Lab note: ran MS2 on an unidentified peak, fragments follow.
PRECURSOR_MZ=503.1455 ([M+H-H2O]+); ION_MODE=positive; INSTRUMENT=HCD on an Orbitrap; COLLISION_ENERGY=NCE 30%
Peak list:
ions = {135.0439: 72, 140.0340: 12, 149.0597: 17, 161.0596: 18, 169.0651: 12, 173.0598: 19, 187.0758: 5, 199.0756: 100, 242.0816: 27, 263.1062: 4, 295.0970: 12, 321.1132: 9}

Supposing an [M+H-H2O]+ ion, M works out to 503.1455 + 17.0033 = 520.1488 Da.
Mass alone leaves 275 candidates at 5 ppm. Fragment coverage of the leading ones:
C20H24N8O7S -0.1 ppm, 100%
C23H21ClN10O3 +0.2 ppm, 100%
C18H26F2N8O4S2 +0.3 ppm, 100%
C22H21N10O4P +0.6 ppm, 100%
C27H24N2O9 +1.2 ppm, 100%
Tied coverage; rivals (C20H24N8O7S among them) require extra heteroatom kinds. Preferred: C27H24N2O9, +1.2 ppm, RDBE 17.
Formulas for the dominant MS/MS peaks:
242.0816 C14H12NO3+, loss of C13H11NO5
199.0756 C13H11O2+, loss of C14H12N2O6
173.0598 C11H9O2+, loss of C16H14N2O6
169.0651 C12H9O+, loss of C15H14N2O7
161.0596 C10H9O2+, loss of C17H14N2O6
149.0597 C9H9O2+, loss of C18H14N2O6
135.0439 C8H7O2+, loss of C19H16N2O6
The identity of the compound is O=C(Oc1ccc([N+](=O)[O-])cc1)N1CCC(C(O)(c2ccc3c(c2)OCO3)c2ccc3c(c2)OCO3)CC1, formula C27H24N2O9.
Name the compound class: Benzodioxoles
